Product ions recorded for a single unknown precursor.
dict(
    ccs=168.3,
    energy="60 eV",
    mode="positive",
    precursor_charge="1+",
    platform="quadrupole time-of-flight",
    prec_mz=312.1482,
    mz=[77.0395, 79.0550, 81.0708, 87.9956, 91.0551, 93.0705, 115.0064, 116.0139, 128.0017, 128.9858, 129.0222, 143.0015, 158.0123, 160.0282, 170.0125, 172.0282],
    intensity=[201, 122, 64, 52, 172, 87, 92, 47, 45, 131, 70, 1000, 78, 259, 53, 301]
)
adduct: [M+H]+
neutral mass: 311.1401
precursor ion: C15H23ClN3O2+
fragments: 172.0282 C6H7ClN3O+, 160.0282 C5H7ClN3O+, 143.0015 C5H4ClN2O+, 91.0551 C7H7+, 77.0395 C6H5+
formula: C15H22ClN3O2
rdbe: 6
groups: alcohol, methoxy, aniline nitrogen, pyrrolidine, pyrimidine, aryl chloride
smiles: COc1ncc(Cl)c(N2CCCC2C2CCCCC2O)n1
